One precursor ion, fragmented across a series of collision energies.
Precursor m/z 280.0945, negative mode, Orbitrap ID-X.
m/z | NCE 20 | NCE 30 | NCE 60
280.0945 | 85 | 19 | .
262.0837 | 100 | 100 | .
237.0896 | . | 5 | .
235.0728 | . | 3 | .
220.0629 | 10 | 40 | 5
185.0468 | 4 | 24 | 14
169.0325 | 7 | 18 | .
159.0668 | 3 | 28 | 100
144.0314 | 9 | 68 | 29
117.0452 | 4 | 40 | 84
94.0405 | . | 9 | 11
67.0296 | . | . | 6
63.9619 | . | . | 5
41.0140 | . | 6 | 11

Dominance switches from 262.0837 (C13H8N7-) to 159.0668 (C8H7N4-) across the collision energy range.
Ionized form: [M-H]-. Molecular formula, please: C13H11N7O. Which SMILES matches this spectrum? c1(C(=O)Nc2ccccc2-c2ncn[nH]2)nccnc1N.
